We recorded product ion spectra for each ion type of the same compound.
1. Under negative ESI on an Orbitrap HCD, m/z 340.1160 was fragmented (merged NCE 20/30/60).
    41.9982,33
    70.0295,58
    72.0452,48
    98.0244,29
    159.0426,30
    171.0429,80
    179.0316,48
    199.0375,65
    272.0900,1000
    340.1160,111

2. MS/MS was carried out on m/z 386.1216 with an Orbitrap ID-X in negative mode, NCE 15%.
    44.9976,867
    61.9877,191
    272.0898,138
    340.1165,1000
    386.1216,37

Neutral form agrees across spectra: 341.1233 from 340.1160 as [M-H]-; 341.1234 from 386.1216 as [M+HCOO]-.
1. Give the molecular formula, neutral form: C17H18F3NO3
2. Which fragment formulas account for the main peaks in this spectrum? from the [M-H]- precursor, 272.0900 C13H13F3NO2-, 199.0375 C10H6F3O-, 171.0429 C9H6F3-, 72.0452 C3H6NO-, 70.0295 C3H4NO-
3. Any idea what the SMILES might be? O=C(CCc1ccc(C(F)(F)F)cc1)NCC(C)(O)c1ccco1
